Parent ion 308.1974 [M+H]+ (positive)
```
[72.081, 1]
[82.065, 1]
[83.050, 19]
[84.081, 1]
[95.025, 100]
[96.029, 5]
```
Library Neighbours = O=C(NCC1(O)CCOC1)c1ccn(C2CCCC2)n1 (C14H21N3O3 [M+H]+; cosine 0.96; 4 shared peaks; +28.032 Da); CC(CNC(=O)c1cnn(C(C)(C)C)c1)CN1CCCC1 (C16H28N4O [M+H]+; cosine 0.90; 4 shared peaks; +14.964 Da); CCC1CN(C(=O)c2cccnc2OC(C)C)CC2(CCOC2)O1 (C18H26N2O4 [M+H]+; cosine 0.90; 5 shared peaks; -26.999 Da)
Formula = C16H25N3O3
Smiles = CCC1CN(C(=O)c2ccnn2C(C)C)CC2(CCOC2)O1
Instrument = Bruker timsTOF Pro 2
Collision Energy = 60 eV
Ccs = 175.1
